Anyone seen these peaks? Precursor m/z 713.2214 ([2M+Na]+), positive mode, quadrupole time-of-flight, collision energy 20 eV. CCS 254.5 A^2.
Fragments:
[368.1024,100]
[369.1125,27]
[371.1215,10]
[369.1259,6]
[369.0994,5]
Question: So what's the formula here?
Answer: C17H19N3O3S
